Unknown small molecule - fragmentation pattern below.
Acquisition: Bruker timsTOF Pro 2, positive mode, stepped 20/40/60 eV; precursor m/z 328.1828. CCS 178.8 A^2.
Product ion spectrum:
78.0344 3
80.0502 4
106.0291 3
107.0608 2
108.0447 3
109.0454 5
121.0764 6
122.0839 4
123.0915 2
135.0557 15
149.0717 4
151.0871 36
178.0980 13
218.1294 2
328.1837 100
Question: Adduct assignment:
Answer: [M+H]+
Question: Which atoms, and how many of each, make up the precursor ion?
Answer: C19H23FN3O+
Question: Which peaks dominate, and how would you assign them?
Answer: 178.0980 C9H12N3O+, 151.0871 C8H11N2O+, 149.0717 C8H9N2O+, 135.0557 C7H7N2O+, 122.0839 C7H10N2+, 121.0764 C7H9N2+, 109.0454 C7H6F+
Question: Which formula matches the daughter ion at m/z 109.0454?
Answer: C7H6F+
Question: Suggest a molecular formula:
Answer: C19H22FN3O
Question: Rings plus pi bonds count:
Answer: 10
Question: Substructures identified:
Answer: amide, aniline nitrogen, benzene ring, pyridine, pyrrolidine, aryl fluoride
Question: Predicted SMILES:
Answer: c1cc(CC2CCN(C(=O)c3ccc(N(C)C)nc3)C2)ccc1F
